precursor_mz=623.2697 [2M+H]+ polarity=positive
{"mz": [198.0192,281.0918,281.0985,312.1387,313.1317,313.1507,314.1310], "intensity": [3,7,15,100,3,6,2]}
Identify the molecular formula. C14H21N3O3S. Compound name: 2-methyl-5-[3-(methylamino)piperidine-1-carbonyl]benzene-1-sulfonamide. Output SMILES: CNC1CCCN(C(=O)c2ccc(C)c(S(N)(=O)=O)c2)C1. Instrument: Bruker timsTOF Pro 2. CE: 40 eV. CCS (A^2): 232.9.
